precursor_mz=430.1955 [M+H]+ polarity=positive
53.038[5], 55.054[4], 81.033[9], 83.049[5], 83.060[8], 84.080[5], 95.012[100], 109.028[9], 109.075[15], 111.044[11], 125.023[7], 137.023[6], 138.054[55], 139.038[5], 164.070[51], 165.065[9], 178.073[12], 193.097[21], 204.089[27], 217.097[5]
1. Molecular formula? C22H27N3O6
2. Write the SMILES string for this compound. O=C(COc1coc(CN2CCN(C(=O)c3ccco3)CC2)cc1=O)N1CCCCC1
3. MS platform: Orbitrap ID-X
4. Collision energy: 60% (normalized)
